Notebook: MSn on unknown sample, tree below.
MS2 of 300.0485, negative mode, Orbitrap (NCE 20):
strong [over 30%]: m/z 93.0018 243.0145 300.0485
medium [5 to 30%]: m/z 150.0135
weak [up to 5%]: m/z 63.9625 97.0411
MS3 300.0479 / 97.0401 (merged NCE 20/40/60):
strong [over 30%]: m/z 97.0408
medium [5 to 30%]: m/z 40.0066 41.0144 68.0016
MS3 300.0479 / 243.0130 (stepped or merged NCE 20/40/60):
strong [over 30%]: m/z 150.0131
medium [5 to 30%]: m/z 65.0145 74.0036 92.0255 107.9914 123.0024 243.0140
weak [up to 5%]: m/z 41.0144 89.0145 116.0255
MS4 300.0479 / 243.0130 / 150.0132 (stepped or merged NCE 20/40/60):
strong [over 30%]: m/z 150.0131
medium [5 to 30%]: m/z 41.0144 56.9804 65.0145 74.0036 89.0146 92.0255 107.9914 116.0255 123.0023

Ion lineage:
C11H14N3O3S2-, minus C7H9NO2S2 gives C4H5N2O-
C11H14N3O3S2-, minus C3H5O gives C8H9N3O2S2-, minus C2H5O2S gives C6H4N3S-
Adduct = [M-H]-
Formula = C11H15N3O3S2
Smiles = CCc1nnc(-c2cc(NS(=O)(=O)CC)c(C)s2)o1
Name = N-[5-(5-ETHYL-1,3,4-OXADIAZOL-2-YL)-2-METHYLTHIOPHEN-3-YL]ETHANE-1-SULFONAMIDE
